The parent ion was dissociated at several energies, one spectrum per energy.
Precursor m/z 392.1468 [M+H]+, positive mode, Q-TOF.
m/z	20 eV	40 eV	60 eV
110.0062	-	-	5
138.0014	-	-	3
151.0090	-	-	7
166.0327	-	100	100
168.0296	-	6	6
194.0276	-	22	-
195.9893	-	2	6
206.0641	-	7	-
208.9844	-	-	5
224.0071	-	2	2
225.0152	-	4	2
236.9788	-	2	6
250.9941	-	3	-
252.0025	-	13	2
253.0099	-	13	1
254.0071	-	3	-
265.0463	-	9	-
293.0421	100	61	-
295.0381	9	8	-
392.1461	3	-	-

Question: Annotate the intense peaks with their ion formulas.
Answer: 293.0421 C13H13N2O2S2+, 253.0099 C10H9N2O2S2+, 252.0025 C10H8N2O2S2+
Question: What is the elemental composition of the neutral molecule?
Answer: C19H25N3O2S2
Question: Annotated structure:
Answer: C=CCn1c(SCC(=O)NC2CCCCC2)nc2sc(CC)cc2c1=O
